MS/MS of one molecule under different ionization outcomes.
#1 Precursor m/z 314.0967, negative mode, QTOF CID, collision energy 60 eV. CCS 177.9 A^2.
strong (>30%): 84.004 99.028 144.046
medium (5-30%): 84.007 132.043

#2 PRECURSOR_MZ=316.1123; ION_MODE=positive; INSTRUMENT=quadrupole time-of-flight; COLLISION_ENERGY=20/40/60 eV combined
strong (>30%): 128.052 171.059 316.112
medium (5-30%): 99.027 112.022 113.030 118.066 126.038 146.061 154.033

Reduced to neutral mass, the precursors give 315.1040 from 314.0967 as [M-H]-; 315.1050 from 316.1123 as [M+H]+.
1. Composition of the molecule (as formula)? C16H17N3O2S
2. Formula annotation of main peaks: from the [M+H]+ precursor, 171.059 C7H11N2OS+, 154.033 C7H8NOS+, 128.052 C6H10NS+, 113.030 C5H7NS+, 112.022 C5H6NS+
3. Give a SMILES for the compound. CC(C)c1ncsc1C(=O)NC1Cc2ccccc2NC1=O
4. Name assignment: N-(2-oxo-1,2,3,4-tetrahydroquinolin-3-yl)-4-(propan-2-yl)-1,3-thiazole-5-carboxamide
